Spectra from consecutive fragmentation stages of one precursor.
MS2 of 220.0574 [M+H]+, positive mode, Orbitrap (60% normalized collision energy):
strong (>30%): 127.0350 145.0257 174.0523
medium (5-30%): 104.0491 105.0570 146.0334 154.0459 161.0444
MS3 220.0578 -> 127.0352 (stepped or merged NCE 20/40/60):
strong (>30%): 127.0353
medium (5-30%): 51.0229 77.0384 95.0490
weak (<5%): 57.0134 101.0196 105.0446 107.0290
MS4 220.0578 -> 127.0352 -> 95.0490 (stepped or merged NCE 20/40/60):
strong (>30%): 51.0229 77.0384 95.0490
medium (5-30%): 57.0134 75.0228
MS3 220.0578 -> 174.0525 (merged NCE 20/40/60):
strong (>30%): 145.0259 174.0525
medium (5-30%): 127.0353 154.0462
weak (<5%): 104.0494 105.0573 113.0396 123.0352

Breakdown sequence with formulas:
C9H9F3NO2+ -(C2H4FNO2)-> C7H5F2+
C9H9F3NO2+ -(CH2O2)-> C8H7F3N+
Formula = C9H8F3NO2
Smiles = O=C(O)CNc1cccc(C(F)(F)F)c1
